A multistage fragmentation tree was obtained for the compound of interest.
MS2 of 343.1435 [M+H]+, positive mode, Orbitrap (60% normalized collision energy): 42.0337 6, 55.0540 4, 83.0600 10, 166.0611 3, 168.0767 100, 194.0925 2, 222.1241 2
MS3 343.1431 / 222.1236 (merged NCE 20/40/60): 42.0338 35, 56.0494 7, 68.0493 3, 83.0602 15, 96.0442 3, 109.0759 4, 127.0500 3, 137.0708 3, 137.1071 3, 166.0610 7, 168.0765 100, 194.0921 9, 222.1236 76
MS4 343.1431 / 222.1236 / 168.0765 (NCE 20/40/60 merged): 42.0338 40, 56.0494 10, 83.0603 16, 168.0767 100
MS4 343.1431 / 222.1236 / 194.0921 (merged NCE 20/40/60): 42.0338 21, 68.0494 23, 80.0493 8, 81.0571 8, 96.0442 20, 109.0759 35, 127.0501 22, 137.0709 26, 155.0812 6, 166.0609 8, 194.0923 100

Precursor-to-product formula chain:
C14H23N4O4S+, minus C3H7NO2S gives C11H16N3O2+, minus C4H6 gives C7H10N3O2+
C14H23N4O4S+, minus C3H7NO2S gives C11H16N3O2+, minus C2H4 gives C9H12N3O2+
formula: C14H22N4O4S
smiles: Cn1cc(N2CCC(NS(=O)(=O)C3CC3)CC2)c(=O)n(C)c1=O
